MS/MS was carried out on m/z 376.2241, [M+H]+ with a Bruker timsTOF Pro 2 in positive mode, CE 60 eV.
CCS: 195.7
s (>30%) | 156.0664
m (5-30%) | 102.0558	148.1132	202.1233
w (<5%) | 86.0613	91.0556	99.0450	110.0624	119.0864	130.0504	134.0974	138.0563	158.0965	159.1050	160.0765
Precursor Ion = C20H30N3O4+
Fragments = 202.1233 C13H16NO+, 156.0664 C7H10NO3+, 148.1132 C10H14N+, 119.0864 C9H11+, 102.0558 C4H8NO2+
Formula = C20H29N3O4
Smiles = Cc1cc(C)c(N2CC(C(=O)N(CCN(C)C)CC(=O)O)CC2=O)c(C)c1
Name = 2-{N-[2-(dimethylamino)ethyl]-1-[5-oxo-1-(2,4,6-trimethylphenyl)pyrrolidin-3-yl]formamido}acetic acid
